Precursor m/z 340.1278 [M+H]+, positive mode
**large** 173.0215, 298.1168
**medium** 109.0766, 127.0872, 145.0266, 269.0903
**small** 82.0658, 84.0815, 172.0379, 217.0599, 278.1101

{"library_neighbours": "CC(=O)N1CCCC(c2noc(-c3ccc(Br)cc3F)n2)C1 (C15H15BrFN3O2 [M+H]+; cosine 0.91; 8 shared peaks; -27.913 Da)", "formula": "C16H16F3N3O2", "precursor_ion": "C16H17F3N3O2+", "smiles": "CC(=O)N1CCCC(c2noc(-c3ccc(F)c(C(F)F)c3)n2)C1", "instrument": "Bruker timsTOF Pro 2", "collision_energy": "40 eV", "ccs": "174.6"}
